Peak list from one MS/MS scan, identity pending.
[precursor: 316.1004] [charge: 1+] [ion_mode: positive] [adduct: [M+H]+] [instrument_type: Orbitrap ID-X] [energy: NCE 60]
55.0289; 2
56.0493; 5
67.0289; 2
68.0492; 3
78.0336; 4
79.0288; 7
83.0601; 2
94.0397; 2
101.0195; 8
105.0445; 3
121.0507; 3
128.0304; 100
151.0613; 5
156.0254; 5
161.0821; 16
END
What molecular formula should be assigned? C15H11F2N5O. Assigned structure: O=C(Nc1ccc(F)c(F)c1)c1ccc2nnc(C3CC3)n2n1.
